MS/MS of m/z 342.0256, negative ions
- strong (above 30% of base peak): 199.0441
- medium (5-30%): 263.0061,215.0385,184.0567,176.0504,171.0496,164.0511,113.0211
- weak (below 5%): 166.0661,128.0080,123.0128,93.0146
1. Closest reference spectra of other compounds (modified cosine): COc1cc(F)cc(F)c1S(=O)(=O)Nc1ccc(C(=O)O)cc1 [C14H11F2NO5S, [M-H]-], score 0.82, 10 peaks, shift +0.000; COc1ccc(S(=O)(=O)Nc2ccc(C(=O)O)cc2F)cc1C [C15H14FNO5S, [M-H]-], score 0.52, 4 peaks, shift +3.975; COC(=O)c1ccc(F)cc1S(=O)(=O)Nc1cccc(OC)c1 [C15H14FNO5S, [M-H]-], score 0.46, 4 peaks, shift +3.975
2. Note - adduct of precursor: [M-H]-
3. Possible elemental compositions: C14H11F2NO5S (+0.8 ppm), C10H10F4N3O4P (-4.7 ppm), C15H12F3NOS2 (+4.8 ppm), C11H15F2NO5S2 (-9.0 ppm); 107 CHNOPSFCl formulas within 10 ppm
4. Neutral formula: C14H11F2NO5S
5. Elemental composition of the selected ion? C14H10F2NO5S-
6. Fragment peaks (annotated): 263.0061 C12H6FNO3S-; 128.0080 C6H2F2O-; 113.0211 C6H3F2-; 93.0146 C6H2F-
7. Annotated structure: COc1cc(F)cc(F)c1S(=O)(=O)Nc1cccc(C(=O)O)c1
8. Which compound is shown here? 3-(2,4-difluoro-6-methoxybenzenesulfonamido)benzoic acid
9. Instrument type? Bruker timsTOF Pro 2
10. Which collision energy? 40 eV
11. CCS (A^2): 167.6
